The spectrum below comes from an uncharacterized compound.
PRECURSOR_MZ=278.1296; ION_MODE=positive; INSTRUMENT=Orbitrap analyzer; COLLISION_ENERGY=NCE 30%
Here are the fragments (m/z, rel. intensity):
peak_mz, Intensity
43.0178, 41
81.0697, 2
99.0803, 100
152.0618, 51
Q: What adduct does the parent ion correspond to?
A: [M+H]+
Q: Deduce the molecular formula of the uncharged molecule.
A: C14H16FN3O2
Q: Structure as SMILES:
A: CC1CC(C)C(C(=O)Nc2n[nH]c3cc(F)ccc23)O1
